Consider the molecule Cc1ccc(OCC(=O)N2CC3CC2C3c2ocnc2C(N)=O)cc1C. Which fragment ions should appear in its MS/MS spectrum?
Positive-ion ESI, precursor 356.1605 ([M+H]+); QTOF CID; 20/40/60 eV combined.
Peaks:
77.0393 8
79.0550 7
80.0505 18
103.0549 6
105.0708 36
106.0296 9
134.0247 37
135.0817 21
137.0719 7
149.0722 10
151.0515 29
161.0716 7
189.0675 12
194.0936 20
206.0934 100
356.1612 42
